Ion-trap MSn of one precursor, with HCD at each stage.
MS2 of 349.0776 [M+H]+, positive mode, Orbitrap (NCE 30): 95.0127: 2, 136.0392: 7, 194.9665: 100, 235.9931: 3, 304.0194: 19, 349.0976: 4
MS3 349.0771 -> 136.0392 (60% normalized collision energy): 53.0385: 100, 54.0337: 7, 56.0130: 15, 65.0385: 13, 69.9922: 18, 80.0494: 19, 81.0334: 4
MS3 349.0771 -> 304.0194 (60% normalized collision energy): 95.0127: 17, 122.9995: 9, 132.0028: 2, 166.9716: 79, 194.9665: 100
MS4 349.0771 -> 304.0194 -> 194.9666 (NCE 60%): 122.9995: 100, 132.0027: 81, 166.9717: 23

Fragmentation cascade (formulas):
C17H18ClN2O2S+ -(C10H12ClNS)-> C7H6NO2+
C17H18ClN2O2S+ -(C2H7N)-> C15H11ClNO2S+ -(C6H7NO)-> C9H4ClOS+
Which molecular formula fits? C17H17ClN2O2S
What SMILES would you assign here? CN(C)C(CNC(=O)c1sc2ccccc2c1Cl)c1ccco1
Title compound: 3-chloro-N-[2-(dimethylamino)-2-(2-furyl)ethyl]-1-benzothiophene-2-carboxamide
